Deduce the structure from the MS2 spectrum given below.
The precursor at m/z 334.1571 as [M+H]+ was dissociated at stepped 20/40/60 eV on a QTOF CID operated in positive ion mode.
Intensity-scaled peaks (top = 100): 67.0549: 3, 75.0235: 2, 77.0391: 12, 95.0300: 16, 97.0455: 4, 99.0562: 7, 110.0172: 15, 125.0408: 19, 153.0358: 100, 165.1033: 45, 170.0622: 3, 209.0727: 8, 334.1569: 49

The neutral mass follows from [M+H]+ as 334.1571 - 1.0073 = 333.1498 Da.
Mass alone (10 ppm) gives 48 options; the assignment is C17H20FN3O3, error +2.9 ppm, RDBE 9.
Working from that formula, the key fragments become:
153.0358 C8H6FO2+, loss of C9H15N3O
125.0408 C7H6FO+, loss of C10H15N3O2
99.0562 C4H7N2O+, loss of C13H14FNO2
95.0300 C6H4F+, loss of C11H17N3O3
77.0391 C6H5+, loss of C11H16FN3O3; phenyl
Fragment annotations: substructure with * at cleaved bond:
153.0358 *C(=O)c1cccc(OC)c1F
125.0408 *c1cccc(OC)c1F
99.0562 *Cc1nnc(C)o1
95.0300 *c1cccc(*)c1F
Here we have 2-fluoro-3-methoxy-N-[(1S,3R)-3-[(5-methyl-1,3,4-oxadiazol-2-yl)methyl]cyclopentyl]benzamide, C17H20FN3O3, whose SMILES is COc1cccc(C(=O)NC2CCC(Cc3nnc(C)o3)C2)c1F.
